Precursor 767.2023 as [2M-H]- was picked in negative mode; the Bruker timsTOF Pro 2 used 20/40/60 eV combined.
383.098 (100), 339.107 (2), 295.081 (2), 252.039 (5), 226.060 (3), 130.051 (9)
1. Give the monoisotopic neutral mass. 384.1045
2. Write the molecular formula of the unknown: C16H15F3N4O4
3. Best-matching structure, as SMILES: Cc1c(C(=O)N2CCOC(C(=O)O)C2)cnn1-c1ccc(C(F)(F)F)cn1
